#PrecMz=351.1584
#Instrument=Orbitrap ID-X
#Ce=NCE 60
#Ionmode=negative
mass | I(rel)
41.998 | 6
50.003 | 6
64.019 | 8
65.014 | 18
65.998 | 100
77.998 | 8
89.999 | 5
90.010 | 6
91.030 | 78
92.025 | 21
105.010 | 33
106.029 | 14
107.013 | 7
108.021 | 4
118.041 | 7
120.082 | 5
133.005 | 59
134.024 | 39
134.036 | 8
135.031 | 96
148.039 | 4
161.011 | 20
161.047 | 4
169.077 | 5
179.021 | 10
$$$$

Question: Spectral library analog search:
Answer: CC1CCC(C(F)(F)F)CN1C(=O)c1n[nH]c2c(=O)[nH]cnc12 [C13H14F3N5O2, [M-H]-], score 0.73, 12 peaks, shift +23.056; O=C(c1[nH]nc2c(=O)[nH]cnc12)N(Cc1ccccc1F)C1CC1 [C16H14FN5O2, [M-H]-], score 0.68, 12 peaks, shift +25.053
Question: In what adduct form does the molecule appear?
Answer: [M-H]-
Question: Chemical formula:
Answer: C18H20N6O2
Question: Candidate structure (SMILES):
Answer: Cc1cccc(N2CCN(C(=O)c3[nH]nc4c(=O)[nH]cnc34)CC2)c1C
